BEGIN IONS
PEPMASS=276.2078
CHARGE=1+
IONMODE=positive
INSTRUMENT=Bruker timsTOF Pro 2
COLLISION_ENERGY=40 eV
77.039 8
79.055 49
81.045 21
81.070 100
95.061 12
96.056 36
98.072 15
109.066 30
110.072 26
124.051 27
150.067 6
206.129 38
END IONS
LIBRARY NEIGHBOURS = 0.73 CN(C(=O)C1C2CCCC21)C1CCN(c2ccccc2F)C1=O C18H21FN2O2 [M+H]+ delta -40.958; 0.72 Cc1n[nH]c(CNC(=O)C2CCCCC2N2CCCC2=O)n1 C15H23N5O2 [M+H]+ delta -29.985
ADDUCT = [M+H]+
CANDIDATE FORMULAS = C13H26FN3O2 (-1.4 ppm), C16H25N3O (+2.8 ppm), C13H29N3OS (-9.5 ppm); 6 CHNOPSFCl formulas within 10 ppm
FORMULA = C16H25N3O
RDBE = 6
NAME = (1R,2S)-N-[5-methyl-1-(3-methylbutyl)-1H-pyrazol-4-yl]-[1,1'-bi(cyclopropane)]-2-carboxamide
SMILES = Cc1c(NC(=O)C2CC2C2CC2)cnn1CCC(C)C
